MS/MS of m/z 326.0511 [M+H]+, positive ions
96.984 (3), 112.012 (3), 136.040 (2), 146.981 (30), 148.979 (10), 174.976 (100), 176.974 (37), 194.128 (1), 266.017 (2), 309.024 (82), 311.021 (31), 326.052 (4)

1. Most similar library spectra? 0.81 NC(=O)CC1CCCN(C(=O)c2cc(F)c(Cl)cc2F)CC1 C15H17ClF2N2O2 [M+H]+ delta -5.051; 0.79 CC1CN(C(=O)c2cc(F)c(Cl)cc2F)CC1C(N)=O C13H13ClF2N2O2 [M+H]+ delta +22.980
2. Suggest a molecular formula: C14H10ClF2N3O2
3. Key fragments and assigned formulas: 309.024 C14H8ClF2N2O2+; 174.976 C7H2ClF2O+; 146.981 C6H2ClF2+; 112.012 C6H2F2+
4. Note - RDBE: 10
5. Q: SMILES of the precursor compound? NC(=O)Nc1cccc(NC(=O)c2cc(F)c(F)cc2Cl)c1
6. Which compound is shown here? N-[3-(carbamoylamino)phenyl]-2-chloro-4,5-difluorobenzamide
7. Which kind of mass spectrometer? Bruker timsTOF Pro 2
8. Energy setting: 20/40/60 eV combined
9. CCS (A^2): 171.5
